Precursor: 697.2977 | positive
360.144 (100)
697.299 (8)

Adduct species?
[2M+Na]+
Exact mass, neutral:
337.1539
Molecular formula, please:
C18H19N5O2
Label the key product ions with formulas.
360.144 C18H19N5NaO2+
Instrument:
Bruker timsTOF Pro 2
Collision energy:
20 eV
CCS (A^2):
283.9
